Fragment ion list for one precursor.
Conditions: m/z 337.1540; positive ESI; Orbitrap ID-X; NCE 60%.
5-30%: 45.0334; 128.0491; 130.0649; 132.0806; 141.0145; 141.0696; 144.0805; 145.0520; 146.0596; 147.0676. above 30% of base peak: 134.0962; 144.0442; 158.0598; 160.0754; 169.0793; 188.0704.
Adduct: [M+H]+
Neutral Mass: 336.1474
Precursor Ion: C20H21N2O3+
Fragments: 188.0704 C11H10NO2+, 160.0754 C10H10NO+, 158.0598 C10H8NO+, 144.0442 C9H6NO+, 134.0962 C9H12N+
Diagnostic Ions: 130.0649 = indolylmethyl (quinolinium)
Formula: C20H20N2O3
Rdbe: 12
Groups: ester, amide, methoxy, benzene ring, indole
Smiles: COC(=O)c1cn(CC(=O)Nc2cccc(C)c2C)c2ccccc12
